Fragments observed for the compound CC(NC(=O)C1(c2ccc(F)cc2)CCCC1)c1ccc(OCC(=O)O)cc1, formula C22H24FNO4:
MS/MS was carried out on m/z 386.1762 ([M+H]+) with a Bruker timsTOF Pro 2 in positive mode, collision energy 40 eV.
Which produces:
103.055 [0.05]
105.071 [0.08]
109.045 [0.03]
121.065 [0.39]
133.065 [0.14]
163.092 [0.08]
179.071 [1.00]
208.114 [0.04]
Ion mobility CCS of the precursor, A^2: 194.0
